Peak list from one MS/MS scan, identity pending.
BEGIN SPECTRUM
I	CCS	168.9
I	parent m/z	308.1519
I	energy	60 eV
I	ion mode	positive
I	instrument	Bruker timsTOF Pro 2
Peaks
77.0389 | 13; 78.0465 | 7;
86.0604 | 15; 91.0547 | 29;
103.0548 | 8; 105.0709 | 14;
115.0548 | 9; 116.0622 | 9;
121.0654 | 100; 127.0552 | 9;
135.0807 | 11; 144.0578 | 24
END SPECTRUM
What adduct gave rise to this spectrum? [M+H]+
Composition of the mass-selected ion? C16H22NO5+
Which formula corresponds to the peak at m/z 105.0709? C8H9+
Single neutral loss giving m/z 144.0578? C6H14NO4
Substructure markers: 121.0654 = methoxybenzyl, 91.0547 = benzyl/tropylium, 77.0389 = phenyl
Neutral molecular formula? C16H21NO5
Which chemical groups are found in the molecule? carboxylic acid; amide; methoxy; benzene ring; morpholine
Any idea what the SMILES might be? COc1ccc(CCCC(=O)N2CCOCC2C(=O)O)cc1
Name: 4-[4-(4-methoxyphenyl)butanoyl]morpholine-3-carboxylic acid
